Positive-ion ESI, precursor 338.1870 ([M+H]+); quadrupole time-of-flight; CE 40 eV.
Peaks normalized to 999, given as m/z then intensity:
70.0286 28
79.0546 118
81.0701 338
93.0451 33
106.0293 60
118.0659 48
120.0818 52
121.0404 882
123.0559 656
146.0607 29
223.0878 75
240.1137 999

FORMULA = C20H23N3O2
SMILES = N1(C(=O)c2ccc(NC3CCC(O)CC3)nc2)CCc2ccccc21
